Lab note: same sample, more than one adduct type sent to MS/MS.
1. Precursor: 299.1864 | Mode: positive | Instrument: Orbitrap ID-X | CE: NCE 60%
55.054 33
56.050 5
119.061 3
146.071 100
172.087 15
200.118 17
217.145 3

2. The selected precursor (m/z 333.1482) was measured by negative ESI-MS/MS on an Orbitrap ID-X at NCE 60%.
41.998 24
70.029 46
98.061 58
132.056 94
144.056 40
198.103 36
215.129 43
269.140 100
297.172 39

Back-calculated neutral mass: 298.1791 from 299.1864 as [M+H]+, 298.1788 from 333.1482 as [M+Cl]-.
Formula	C17H22N4O
Fragments	from the [M+H]+ precursor, 200.118 C12H14N3+; 172.087 C10H10N3+; 146.071 C8H8N3+; 56.050 C3H6N+; 55.054 C4H7+
Smiles	O=C(NC1CCN(c2nc3ccccc3[nH]2)CC1)C1CCC1
